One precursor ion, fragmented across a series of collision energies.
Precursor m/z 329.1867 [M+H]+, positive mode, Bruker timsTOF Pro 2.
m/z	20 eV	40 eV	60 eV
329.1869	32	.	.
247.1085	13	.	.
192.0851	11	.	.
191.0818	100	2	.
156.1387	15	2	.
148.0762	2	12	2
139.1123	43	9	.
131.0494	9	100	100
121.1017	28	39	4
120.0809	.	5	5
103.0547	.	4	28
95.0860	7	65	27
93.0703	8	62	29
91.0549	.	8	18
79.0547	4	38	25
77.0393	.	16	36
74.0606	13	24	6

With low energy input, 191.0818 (C10H11N2O2+) is the prominent product ion; with high energy input, 131.0494 (C9H7O+) is.
Formula: C19H24N2O3
Smiles: O=C(NCc1coc2ccccc12)NC1CCOC2(CCCC2)C1
